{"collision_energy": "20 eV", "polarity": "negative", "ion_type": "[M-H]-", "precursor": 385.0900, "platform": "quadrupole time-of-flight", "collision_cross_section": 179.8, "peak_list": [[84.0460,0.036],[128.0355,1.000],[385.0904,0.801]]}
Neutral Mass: 386.0970
Precursor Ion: C16H21N2O5S2-
Formula: C16H22N2O5S2
Groups: carboxylic acid; amide; sulfonamide; piperidine; thiophene
Smiles: O=C(O)C1CC1C(=O)NCCc1ccc(S(=O)(=O)N2CCCCC2)s1
